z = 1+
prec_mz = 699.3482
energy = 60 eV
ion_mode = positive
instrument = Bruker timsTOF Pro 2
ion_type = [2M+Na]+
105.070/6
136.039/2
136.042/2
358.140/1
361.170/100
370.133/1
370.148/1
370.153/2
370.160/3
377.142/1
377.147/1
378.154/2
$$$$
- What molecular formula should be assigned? C18H24F2N2O2
- State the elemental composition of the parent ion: C36H48F4N4NaO4+
- Canonical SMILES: Fc1ccc(CCNC(=O)NC2CCOC3(CCCC3)C2)c(F)c1
- Assigned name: 1-[2-(2,4-difluorophenyl)ethyl]-3-{6-oxaspiro[4.5]decan-9-yl}urea
